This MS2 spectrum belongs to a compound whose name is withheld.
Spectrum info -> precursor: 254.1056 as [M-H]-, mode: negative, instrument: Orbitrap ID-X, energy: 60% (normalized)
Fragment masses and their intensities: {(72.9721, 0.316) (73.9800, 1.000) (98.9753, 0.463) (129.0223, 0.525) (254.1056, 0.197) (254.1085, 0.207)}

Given [M-H]-, one obtains M = 254.1056 + 1.0073 = 255.1129 Da.
7 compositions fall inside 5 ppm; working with C12H18ClN3O (-3.8 ppm; RDBE 5).
What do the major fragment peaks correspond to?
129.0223 C5H6ClN2-, loss of C7H11NO
98.9753 C3ClN2-, loss of C9H17NO
Putative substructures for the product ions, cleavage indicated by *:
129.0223 *c1[nH]nc(CC)c1Cl
98.9753 *c1n[nH]c(*)c1Cl
Our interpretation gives 1-(4-chloro-3-ethyl-1H-pyrazole-5-carbonyl)azepane (C12H18ClN3O): CCc1n[nH]c(C(=O)N2CCCCCC2)c1Cl
